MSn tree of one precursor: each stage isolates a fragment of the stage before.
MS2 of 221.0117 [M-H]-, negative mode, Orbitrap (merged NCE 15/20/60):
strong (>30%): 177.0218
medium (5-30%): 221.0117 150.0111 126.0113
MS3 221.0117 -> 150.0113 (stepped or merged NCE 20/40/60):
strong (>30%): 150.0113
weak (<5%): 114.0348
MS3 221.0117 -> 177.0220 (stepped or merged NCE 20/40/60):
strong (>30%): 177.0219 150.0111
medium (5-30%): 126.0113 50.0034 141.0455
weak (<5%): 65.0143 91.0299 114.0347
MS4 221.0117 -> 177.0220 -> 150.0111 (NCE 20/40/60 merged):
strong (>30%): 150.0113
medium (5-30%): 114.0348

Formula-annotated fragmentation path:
C10H6ClN2O2- -(CO2)-> C9H6ClN2- -(CHN)-> C8H5ClN-
Assigned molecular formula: C10H7ClN2O2. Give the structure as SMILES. O=C(O)c1cnn(-c2cccc(Cl)c2)c1.
